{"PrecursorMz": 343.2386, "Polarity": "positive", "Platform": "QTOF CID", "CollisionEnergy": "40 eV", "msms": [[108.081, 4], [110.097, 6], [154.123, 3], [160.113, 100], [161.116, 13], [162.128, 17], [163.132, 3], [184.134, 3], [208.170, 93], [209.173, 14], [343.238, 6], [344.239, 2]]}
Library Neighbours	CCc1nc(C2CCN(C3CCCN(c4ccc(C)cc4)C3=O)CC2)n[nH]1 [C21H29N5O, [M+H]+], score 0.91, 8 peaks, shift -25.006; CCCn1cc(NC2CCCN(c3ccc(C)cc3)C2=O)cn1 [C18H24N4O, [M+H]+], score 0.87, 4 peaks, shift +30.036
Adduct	[M+H]+
Candidate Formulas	C14H30N8S (-0.3 ppm), C21H30N2O2 (+1.7 ppm), C18H34ClF3 (+3.5 ppm), C20H35ClO2 (-3.6 ppm); 21 CHNOPSFCl formulas within 10 ppm
Formula	C21H30N2O2
Fragments	208.170 C13H22NO+; 162.128 C11H16N+; 160.113 C11H14N+
Smiles	Cc1ccc(N2CCCC(N3CCC4(CCOCC4)CC3)C2=O)cc1
